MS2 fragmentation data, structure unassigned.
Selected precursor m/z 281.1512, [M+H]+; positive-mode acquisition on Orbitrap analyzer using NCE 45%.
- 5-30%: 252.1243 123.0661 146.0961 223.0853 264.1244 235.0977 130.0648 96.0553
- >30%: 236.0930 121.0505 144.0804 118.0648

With [M+H]+ as the ion type, we get M = 281.1512 - 1.0073 = 280.1439.
Within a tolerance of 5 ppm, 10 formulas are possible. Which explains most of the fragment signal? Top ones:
C15H16N6 +1.0 ppm, 100%
C12H25FN2S2 -1.4 ppm, 42%
C7H17F5N6 +1.6 ppm, 42%
C12H17FN6O -3.1 ppm, 96%
Best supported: C15H16N6, mass error +1.0 ppm, RDBE 11.
Observed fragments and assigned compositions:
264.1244 C15H14N5+, loss of ammonia (H3N)
252.1243 C14H14N5+, loss of CH3N
236.0930 C13H10N5+, loss of C2H7N
235.0977 C14H11N4+, loss of CH6N2
223.0853 C12H9N5+, loss of C3H8N
146.0961 C10H12N+, loss of C5H5N5
144.0804 C10H10N+, loss of C5H7N5
121.0505 C5H5N4+, loss of C10H12N2
118.0648 C8H8N+, loss of C7H9N5
Observed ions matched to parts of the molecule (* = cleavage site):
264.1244 *CCC1CN(c2ncnc3[nH]ncc23)c2ccccc21
252.1243 *CC1CN(c2ncnc3[nH]ncc23)c2ccccc21
236.0930 *C1CN(c2ncnc3[nH]ncc23)c2ccccc21
223.0853 *CN(c1ccccc1*)c1ncnc2[nH]ncc12
Note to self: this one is NCCC1CN(c2ncnc3[nH]ncc23)c2ccccc21, C15H16N6.
